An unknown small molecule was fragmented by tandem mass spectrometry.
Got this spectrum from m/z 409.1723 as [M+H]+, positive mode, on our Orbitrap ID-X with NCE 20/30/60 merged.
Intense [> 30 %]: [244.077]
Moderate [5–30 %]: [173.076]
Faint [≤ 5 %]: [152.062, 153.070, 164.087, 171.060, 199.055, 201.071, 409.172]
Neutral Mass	408.1649
Precursor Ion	C24H23F2N2O2+
Formula	C24H22F2N2O2
Groups	amide; tertiary amine; benzene ring; pyrrolidine; aryl fluoride
Smiles	NC(=O)c1ccc(Oc2ccc(CN3CCCC3c3cccc(F)c3)cc2)c(F)c1
